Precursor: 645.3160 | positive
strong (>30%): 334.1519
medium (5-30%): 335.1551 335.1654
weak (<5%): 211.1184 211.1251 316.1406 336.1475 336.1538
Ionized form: [2M+Na]+. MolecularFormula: C18H21N3O2. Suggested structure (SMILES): C1CCC2CN(C(=O)Cc3cc(C)on3)c3ccccc3CN12. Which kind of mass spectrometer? Bruker timsTOF Pro 2. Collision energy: 40 eV. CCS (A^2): 259.5.
